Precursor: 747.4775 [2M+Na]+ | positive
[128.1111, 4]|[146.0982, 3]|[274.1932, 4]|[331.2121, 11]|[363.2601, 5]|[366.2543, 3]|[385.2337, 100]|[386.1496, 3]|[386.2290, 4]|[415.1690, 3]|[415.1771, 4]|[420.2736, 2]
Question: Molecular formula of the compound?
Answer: C18H30N6O2
Question: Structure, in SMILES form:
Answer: O=C1CN(C(=O)Nc2cnn(CCN3CCCCC3)c2)CCCN1CC
Question: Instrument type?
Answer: Bruker timsTOF Pro 2
Question: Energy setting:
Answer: stepped 20/40/60 eV
